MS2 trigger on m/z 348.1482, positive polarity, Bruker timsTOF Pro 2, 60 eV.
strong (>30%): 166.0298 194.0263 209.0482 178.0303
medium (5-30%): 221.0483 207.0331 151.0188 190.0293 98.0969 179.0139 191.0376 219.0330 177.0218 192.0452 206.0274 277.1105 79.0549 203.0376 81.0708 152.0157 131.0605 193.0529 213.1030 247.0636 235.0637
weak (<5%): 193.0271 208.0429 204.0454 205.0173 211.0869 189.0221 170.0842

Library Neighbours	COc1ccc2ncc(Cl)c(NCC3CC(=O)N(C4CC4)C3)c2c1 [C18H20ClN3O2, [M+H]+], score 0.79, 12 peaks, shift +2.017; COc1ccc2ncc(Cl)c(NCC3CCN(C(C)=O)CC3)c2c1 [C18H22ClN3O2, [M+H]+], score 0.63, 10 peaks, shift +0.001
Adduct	[M+H]+
Formula	C18H22ClN3O2
Fragments	221.0483 C11H10ClN2O+; 219.0330 C11H8ClN2O+; 209.0482 C10H10ClN2O+; 207.0331 C10H8ClN2O+; 191.0376 C10H8ClN2+; 177.0218 C9H6ClN2+; 166.0298 C11H4NO+; 98.0969 C6H12N+
Smiles	COc1ccc2ncc(Cl)c(N3CCCC(CNC(C)=O)C3)c2c1
